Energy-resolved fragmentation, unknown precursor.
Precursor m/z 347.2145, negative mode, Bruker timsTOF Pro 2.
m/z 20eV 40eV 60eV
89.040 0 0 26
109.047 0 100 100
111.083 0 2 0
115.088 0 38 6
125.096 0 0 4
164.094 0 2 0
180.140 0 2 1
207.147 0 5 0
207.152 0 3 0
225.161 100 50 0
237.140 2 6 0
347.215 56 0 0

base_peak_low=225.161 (C12H21N2O2-); base_peak_high=109.047 (C7H6F-)
How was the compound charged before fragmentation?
[M-H]-
Product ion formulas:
225.161 C12H21N2O2-, 115.088 C5H11N2O-, 109.047 C7H6F-, 89.040 C7H5-
Which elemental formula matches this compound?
C20H29FN2O2
SMILES:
CC(C)C(NC(=O)C1CCCCC1)C(=O)NCCc1cccc(F)c1
